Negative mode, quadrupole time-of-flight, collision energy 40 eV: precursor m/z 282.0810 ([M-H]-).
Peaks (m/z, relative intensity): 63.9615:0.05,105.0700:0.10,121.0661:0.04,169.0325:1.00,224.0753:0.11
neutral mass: 283.0878
precursor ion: C13H16NO4S-
fragments: 224.0753 C11H14NO2S-; 169.0325 C8H9O2S-; 105.0700 C8H9-
formula: C13H17NO4S
rdbe: 6
groups: carboxylic acid, sulfonamide, benzene ring
smiles: O=C(O)CN(CC=C)S(=O)(=O)c1ccccc1CC
